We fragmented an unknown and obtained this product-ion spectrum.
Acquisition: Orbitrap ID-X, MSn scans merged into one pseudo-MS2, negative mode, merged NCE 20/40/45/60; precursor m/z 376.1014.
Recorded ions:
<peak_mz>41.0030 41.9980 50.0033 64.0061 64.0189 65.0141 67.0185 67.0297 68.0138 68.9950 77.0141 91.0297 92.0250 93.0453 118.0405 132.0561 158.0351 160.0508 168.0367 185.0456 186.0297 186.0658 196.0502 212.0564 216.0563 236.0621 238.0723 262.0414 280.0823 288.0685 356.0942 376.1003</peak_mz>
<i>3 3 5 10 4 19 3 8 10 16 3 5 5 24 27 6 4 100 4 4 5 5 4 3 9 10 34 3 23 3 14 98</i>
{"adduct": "[M-H]-", "neutral_mass": "377.1100", "precursor_ion": "C17H13F3N5O2-", "fragments": "238.0723 C12H8N5O-, 160.0508 C8H6N3O-, 93.0453 C5H5N2-", "formula": "C17H14F3N5O2", "groups": "amide; pyridine; furan; pyrazole; trifluoromethyl", "smiles": "O=C(Nc1cccnc1)c1cnn2c1NC(c1ccco1)CC2C(F)(F)F"}
